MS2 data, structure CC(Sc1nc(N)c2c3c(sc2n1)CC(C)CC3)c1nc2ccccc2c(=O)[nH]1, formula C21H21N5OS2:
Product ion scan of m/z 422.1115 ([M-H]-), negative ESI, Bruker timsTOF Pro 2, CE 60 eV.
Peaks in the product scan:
# STRONG [over 30%]
164.0537; 171.0565 [C10H7N2O-]; 174.0138 [C8H4N3S-]; 190.0574 [C10H10N2S-]
# MEDIUM [5 to 30%]
149.0303; 169.0410; 177.0122; 198.0687; 203.0277 [C10H7N2OS-]; 216.0609 [C11H10N3S-]
# WEAK [up to 5%]
145.0412 [C8H5N2O-]; 160.0499; 191.0655; 191.0693; 374.1108; 388.1221
CCS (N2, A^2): 205.4
